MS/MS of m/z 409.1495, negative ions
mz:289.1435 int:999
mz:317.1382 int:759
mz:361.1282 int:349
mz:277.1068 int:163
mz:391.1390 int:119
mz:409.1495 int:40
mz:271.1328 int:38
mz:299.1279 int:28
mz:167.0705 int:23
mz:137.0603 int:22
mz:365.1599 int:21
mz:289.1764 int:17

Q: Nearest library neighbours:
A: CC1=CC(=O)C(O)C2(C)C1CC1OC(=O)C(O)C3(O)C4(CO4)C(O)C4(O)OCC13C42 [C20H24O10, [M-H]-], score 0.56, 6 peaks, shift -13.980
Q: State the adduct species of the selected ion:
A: [M-H]-
Q: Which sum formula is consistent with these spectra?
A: C20H26O9
Q: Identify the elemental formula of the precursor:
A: C20H25O9-
Q: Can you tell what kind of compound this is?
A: Prenol lipids
Q: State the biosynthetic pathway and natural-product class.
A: Terpenoids / Triterpenoids
Q: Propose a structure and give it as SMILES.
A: CC1=CC(=O)C(O)C2(C)C1CC1OC(=O)C(O)C3(O)C(C)C(O)C4(O)OCC13C42
Q: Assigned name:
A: 13,21-dihydroeurycomanone
Q: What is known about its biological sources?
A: Eurycoma longifolia, Eurycoma harmandiana
Q: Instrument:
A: Orbitrap ID-X
Q: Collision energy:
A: NCE 20%
